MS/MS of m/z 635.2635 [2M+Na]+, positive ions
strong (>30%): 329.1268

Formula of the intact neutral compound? C19H18N2O2. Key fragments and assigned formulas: 329.1268 C19H18N2NaO2+. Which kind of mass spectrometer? Bruker timsTOF Pro 2. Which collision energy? 20 eV. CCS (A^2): 248.3.
